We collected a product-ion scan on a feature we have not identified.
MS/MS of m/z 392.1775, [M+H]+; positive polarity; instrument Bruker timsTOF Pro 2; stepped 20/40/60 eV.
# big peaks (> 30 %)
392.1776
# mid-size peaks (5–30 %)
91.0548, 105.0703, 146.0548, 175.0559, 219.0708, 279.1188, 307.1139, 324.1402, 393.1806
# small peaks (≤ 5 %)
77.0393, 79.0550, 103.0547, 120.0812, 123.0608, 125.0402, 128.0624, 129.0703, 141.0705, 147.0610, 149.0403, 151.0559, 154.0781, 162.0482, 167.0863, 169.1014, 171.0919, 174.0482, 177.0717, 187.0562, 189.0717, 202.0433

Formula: C23H22FN3O2
Groups: amide; benzene ring; imidazole; aryl fluoride
Smiles: O=C(NCc1cccc(Cn2ccnc2)c1)C1CC12CCOc1ccc(F)cc12
